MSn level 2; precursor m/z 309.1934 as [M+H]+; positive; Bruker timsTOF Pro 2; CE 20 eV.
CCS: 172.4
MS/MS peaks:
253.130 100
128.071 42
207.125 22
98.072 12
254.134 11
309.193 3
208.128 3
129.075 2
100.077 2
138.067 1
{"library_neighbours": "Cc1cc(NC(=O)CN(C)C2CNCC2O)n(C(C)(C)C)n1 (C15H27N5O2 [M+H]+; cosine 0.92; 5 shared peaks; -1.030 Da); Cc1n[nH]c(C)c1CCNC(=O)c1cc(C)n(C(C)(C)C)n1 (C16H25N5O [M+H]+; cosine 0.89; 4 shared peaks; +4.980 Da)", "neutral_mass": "308.1848", "formula": "C15H24N4O3", "precursor_ion": "C15H25N4O3+", "neutral_losses": "C4H8 (butene) to 253.130", "groups": "carboxylic acid; amide; tertiary amine; pyrrolidine; pyrazole", "smiles": "Cc1cc(NC(=O)CN2CCCC2C(=O)O)n(C(C)(C)C)n1"}
